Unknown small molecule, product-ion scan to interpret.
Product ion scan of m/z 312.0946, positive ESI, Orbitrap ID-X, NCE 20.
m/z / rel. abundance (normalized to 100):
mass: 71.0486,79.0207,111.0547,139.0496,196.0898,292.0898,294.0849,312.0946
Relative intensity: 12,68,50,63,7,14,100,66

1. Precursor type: [M+H]+
2. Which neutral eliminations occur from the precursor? H2O (water) to 294.0849, FH (hydrogen fluoride) to 292.0898
3. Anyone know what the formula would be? C14H12F3N3O2
4. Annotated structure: c1(NC(=O)c2cncc(C)n2)cc(C(F)(F)F)ccc1OC
